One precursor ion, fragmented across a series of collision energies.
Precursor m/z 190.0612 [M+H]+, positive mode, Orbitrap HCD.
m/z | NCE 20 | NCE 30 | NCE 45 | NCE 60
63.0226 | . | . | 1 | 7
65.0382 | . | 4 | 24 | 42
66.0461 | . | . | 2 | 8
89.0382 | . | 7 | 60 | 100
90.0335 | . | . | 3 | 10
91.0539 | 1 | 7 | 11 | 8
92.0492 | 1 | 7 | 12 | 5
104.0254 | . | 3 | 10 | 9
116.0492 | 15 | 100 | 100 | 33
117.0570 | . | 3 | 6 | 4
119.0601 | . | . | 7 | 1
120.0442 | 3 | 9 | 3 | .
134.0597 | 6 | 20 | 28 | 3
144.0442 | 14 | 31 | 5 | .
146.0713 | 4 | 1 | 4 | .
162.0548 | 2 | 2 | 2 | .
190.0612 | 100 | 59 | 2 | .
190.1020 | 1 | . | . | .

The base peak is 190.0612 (C9H8N3O2+) when the collision energy is low and 89.0382 (C7H5+) when it is high.
Formula: C9H7N3O2
Smiles: O=C(O)c1ccccc1-n1ccnn1
Name: 2-(1H-1,2,3-TRIAZOL-1-YL)BENZOIC ACID
